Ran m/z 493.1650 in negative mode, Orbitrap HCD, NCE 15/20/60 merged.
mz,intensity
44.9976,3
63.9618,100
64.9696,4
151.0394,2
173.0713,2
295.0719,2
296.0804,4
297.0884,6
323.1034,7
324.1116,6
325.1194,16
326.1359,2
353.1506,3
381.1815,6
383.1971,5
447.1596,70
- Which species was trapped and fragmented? [M+HCOO]-
- Uncharged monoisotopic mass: 448.1668
- formula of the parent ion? C23H29N2O8S-
- Fragmentation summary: 447.1596 C22H27N2O6S-; 383.1971 C22H27N2O4-; 381.1815 C22H25N2O4-; 325.1194 C18H17N2O4-; 63.9618 O2S-
- What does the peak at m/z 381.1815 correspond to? C22H25N2O4-
- Which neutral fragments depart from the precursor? CH2O2 (formic acid from the adduct) to 447.1596
- Which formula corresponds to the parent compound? C22H28N2O6S
- Count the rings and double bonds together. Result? 10
- Which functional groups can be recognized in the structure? amide, aniline nitrogen, sulfonamide, benzene ring
- Structure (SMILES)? c1cc(N2CCCS2(=O)=O)ccc1NC(=O)c1cc(OCC)c(OCC)c(OCC)c1
